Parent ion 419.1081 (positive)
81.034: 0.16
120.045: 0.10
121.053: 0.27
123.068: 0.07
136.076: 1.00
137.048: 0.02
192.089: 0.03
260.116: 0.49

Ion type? [M+H]+
Provide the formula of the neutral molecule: C20H19FN2O5S
Structure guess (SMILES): C(C(=O)NCc1ccco1)N(c1ccccc1OC)S(=O)(=O)c1ccc(F)cc1
Instrument: Bruker timsTOF Pro 2
Which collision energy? 20/40/60 eV combined
Collision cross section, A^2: 192.2
